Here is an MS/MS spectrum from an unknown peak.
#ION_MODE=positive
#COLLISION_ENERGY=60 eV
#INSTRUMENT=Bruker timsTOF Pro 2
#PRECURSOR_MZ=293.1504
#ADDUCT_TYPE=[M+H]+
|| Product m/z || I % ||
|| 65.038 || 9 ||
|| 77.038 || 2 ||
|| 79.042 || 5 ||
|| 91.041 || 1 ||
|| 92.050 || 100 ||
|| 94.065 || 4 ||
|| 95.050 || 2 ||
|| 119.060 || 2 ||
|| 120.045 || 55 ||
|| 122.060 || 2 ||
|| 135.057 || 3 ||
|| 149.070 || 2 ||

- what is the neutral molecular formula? C15H20N2O4
- Resolved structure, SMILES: C1COCCC1C(CNC(=O)c1cnccc1C)C(=O)O
- Name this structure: 3-[(4-methylpyridin-3-yl)formamido]-2-(oxan-4-yl)propanoic acid
